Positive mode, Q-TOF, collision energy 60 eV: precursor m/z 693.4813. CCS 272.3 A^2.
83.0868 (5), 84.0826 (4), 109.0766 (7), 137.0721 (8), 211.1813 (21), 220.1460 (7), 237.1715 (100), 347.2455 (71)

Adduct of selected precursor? [2M+H]+
Suggest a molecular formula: C19H30N4O2
Major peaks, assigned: 347.2455 C19H31N4O2+, 237.1715 C12H21N4O+, 211.1813 C12H23N2O+
Assigned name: N-{1-[2-(3,5-dimethyl-1H-pyrazol-4-yl)acetyl]piperidin-4-yl}cyclohexanecarboxamide
Assigned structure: Cc1n[nH]c(C)c1CC(=O)N1CCC(NC(=O)C2CCCCC2)CC1
